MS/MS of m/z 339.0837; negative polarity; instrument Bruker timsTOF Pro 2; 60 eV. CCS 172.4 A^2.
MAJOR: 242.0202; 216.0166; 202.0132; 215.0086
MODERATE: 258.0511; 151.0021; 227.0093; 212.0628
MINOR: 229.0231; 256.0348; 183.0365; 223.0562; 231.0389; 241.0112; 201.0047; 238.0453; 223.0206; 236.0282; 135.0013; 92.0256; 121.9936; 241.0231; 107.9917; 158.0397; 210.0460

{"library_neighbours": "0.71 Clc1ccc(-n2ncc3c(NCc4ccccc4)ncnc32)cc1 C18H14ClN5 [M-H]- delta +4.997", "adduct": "[M-H]-", "candidate_formulas": "C16H13FN6S (+1.0 ppm), C13H20ClF2N2O2P (-2.7 ppm), C15H23ClF2S2 (+3.5 ppm), C9H16F4N2O7 (+4.7 ppm); 95 CHNOPSFCl formulas within 10 ppm", "formula": "C16H13FN6S", "smiles": "CN(Cc1nnc[nH]1)c1ncnc2scc(-c3ccc(F)cc3)c12", "name": "5-(4-fluorophenyl)-N-methyl-N-[(4H-1,2,4-triazol-3-yl)methyl]thieno[2,3-d]pyrimidin-4-amine"}
